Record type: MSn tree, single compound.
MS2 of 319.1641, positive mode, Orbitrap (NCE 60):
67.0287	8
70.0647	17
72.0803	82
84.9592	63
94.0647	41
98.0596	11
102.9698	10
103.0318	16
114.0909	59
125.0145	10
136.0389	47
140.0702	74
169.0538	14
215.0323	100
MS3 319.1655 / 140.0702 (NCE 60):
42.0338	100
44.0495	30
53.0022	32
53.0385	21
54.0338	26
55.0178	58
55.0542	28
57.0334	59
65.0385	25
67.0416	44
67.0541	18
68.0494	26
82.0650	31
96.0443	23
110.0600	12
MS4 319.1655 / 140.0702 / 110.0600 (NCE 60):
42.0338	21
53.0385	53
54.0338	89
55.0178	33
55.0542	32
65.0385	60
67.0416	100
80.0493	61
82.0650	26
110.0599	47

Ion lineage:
C17H23N2O4+, minus C10H13NO2 gives C7H10NO2+, minus CH2O gives C6H8NO+
Q: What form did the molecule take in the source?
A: [M+H]+
Q: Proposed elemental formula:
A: C17H22N2O4
Q: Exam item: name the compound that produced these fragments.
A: 3-(4-morpholinyl)-1-(2-propoxyphenyl)-2,5-pyrrolidinedione
Q: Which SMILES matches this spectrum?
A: c1cccc(OCCC)c1N1C(=O)CC(N2CCOCC2)C1=O
